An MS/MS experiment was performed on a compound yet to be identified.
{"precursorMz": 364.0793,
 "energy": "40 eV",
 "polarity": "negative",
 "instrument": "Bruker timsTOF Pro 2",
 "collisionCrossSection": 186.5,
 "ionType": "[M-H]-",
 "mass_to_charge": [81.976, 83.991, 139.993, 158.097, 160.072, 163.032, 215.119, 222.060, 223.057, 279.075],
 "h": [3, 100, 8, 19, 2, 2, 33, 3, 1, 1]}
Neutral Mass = 365.0868
Fragments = 222.060 C11H12NO2S-, 83.991 C3H2NS-
Formula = C16H19N3O3S2
Smiles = CNC(=O)c1ccc(S(=O)(=O)NC2(c3nccs3)CCCC2)cc1
Name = N-methyl-4-{[1-(1,3-thiazol-2-yl)cyclopentyl]sulfamoyl}benzamide
